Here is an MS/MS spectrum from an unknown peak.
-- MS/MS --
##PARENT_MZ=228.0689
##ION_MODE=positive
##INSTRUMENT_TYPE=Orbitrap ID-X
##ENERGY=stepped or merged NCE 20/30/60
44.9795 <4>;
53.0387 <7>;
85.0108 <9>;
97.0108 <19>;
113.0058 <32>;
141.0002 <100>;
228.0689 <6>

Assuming [M+H]+, what neutral mass results? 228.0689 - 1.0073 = 227.0616 Da.
With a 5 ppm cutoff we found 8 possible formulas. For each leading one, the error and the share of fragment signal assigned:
C10H13NO3S 0.0 ppm, 100%
C8H15F2NS2 +1.0 ppm, 11%
C5H14ClN5OS +3.8 ppm, 70%
Note: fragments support C10H13NO3S best. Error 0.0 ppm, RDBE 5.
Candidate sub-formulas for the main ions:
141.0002 C6H5O2S+, loss of morpholine (C4H9NO)
113.0058 C5H5OS+, loss of C5H9NO2
97.0108 C5H5S+, loss of C5H9NO3
85.0108 C4H5S+, loss of C6H9NO3
53.0387 C4H5+, loss of C6H9NO3S
The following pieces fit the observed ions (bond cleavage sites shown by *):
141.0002 *Cc1ccc(C(=O)O)s1
113.0058 *C(=O)c1ccc(*)s1
97.0108 *Cc1ccc(*)s1
85.0108 *c1ccc(*)s1
Spectrum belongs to 5-(morpholin-4-ylmethyl)thiophene-2-carboxylic acid (C10H13NO3S); structure given as O=C(O)c1ccc(CN2CCOCC2)s1.
Alternative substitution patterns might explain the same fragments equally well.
